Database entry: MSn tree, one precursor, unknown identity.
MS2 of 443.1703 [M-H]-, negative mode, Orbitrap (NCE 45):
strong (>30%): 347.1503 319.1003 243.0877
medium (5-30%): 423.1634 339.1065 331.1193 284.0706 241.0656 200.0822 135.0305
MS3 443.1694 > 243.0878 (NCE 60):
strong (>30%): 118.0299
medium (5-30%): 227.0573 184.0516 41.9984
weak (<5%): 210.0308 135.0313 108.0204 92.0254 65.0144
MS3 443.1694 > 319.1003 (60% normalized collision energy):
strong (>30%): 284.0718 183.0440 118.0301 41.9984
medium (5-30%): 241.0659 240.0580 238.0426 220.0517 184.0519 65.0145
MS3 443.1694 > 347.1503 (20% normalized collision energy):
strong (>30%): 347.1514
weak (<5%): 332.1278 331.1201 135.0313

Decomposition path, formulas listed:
C23H22F3N4O2- -(C11H11F3)-> C12H11N4O2-
C23H22F3N4O2- -(C3H3F3)-> C20H19N4O2-
{"formula": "C23H23F3N4O2", "smiles": "COc1ccc(C2CC(C(F)(F)F)n3ncc(C(=O)NCCc4ccccc4)c3N2)cc1"}
